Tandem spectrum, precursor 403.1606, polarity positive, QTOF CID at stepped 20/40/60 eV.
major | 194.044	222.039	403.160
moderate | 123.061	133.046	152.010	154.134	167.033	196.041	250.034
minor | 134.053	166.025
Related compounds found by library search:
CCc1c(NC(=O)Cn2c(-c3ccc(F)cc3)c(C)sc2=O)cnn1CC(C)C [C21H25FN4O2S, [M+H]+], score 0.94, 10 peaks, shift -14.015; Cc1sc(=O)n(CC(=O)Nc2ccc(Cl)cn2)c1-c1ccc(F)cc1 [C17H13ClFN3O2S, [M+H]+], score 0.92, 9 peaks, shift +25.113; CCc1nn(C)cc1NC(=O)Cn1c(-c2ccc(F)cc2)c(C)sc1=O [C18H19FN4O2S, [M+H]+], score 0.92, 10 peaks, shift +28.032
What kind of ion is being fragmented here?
[M+H]+
Formulas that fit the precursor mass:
C20H23FN4O2S (+1.9 ppm), C25H20F2N2O (-2.6 ppm), C11H23FN6O9 (+5.6 ppm), C15H21ClF2N8O (+9.5 ppm); 142 CHNOPSFCl formulas within 10 ppm
State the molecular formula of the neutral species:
C20H23FN4O2S
Tentative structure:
c1(C)sc(=O)n(CC(=O)Nc2cc(C)n(C(C)CC)n2)c1-c1ccc(F)cc1
